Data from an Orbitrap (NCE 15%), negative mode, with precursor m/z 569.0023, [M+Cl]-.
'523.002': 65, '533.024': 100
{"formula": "C25H18Cl3FN2O4", "fragments": "533.024 C25H17Cl3FN2O4-", "neutral_losses": "ClH (hydrogen chloride) to 533.024", "name": "Safusidenib", "smiles": "C(=O)(c1c(-c2c(Cl)cc(Cl)cc2Cl)noc1C(C)(C)F)n1cc(C)c2c(C=CC(=O)O)cccc21"}
